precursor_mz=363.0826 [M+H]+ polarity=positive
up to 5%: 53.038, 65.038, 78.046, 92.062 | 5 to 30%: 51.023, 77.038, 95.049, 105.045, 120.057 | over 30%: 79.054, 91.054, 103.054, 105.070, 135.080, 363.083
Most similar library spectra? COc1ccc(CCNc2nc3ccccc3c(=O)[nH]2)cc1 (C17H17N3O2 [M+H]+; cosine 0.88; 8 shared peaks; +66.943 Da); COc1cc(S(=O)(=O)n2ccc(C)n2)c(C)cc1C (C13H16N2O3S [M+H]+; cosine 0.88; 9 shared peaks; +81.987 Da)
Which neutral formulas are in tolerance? C11H19N6O2PS2 (+1.3 ppm), C17H18N2O3S2 (-1.5 ppm), C11H17F3N2O6S (-1.7 ppm), C15H19ClO8 (-4.2 ppm); 66 CHNOPSFCl formulas within 5 ppm
Which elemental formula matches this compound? C17H18N2O3S2
Assign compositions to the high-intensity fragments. 135.080 C9H11O+; 105.070 C8H9+; 103.054 C8H7+; 91.054 C7H7+; 79.054 C6H7+
Write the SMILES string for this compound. COc1ccc(CCNc2nc3c(S(C)(=O)=O)cccc3s2)cc1
Instrument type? Orbitrap ID-X, MSn scans merged into one pseudo-MS2
Energy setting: merged NCE 20/30/40/60
